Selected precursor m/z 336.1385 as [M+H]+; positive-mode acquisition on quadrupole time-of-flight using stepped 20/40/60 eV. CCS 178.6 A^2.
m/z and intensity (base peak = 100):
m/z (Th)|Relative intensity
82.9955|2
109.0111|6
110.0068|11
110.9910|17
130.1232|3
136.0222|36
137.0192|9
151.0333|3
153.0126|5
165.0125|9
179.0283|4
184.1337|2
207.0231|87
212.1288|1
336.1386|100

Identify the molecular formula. C16H21N3O3S
Which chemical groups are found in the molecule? amide, thiophene
Proposed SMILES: CCN(CC1CCOC1)C(=O)CCc1nnc(-c2ccsc2)o1
